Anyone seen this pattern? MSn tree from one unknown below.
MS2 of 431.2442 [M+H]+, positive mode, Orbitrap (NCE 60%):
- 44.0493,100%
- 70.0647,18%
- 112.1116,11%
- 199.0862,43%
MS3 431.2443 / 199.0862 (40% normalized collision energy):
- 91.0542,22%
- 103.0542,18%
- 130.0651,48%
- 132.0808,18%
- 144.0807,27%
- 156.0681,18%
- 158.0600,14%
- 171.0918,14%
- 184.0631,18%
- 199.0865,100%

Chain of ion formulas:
C26H31N4O2+, minus C14H20N2O gives C12H11N2O+
Question: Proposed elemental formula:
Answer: C26H30N4O2
Question: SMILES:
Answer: Cc1ccccc1-n1ncc(C(=O)NC2CC3(CCN(C)CC3)Oc3ccccc32)c1C
